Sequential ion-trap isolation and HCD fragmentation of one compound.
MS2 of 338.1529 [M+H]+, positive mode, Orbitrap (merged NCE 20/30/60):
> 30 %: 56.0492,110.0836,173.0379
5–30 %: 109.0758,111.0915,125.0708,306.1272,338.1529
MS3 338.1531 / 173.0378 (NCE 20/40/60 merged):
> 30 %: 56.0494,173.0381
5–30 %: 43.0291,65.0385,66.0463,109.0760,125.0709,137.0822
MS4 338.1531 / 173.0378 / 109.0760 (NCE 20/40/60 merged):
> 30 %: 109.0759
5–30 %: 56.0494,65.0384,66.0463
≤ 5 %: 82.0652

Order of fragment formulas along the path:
C16H24N3O3S+, minus C10H15NO gives C6H9N2O2S+, minus O2S gives C6H9N2+
{"formula": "C16H23N3O3S", "smiles": "COC(CNS(=O)(=O)c1c(C)nn(C)c1C)c1ccccc1C"}
